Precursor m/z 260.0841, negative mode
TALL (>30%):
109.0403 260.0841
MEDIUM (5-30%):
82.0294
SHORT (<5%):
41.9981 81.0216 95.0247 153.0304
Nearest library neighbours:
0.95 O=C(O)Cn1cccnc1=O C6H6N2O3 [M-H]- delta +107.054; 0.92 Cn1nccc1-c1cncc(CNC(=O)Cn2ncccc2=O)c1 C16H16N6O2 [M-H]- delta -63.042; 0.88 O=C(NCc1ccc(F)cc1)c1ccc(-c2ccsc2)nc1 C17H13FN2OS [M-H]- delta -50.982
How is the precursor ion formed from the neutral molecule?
[M-H]-
Molecule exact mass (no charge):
261.0914
Give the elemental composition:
C13H12FN3O2
What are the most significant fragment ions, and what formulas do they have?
109.0403 C5H5N2O-; 95.0247 C4H3N2O-; 41.9981 CNO-
Deduced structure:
Cc1cc(NC(=O)Cn2cccnc2=O)ccc1F
MS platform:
Orbitrap ID-X
CE:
20% (normalized)
